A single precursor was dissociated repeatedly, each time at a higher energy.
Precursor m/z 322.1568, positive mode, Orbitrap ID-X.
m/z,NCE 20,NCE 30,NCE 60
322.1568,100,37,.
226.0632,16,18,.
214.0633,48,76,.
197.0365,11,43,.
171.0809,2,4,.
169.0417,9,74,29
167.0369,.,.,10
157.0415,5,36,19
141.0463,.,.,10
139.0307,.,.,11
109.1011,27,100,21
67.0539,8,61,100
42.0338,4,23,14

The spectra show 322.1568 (C18H25ClNO2+) as the strongest signal at low energy, with 67.0539 (C5H7+) taking its place at high energy.
Adduct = [M+H]+
Formula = C18H24ClNO2
Smiles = C1CCCC=C1CCNC(=O)COc1cc(C)c(Cl)c(C)c1
Name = 2-(4-chloro-3,5-dimethylphenoxy)-N-[2-(1-cyclohexen-1-yl)ethyl]acetamide
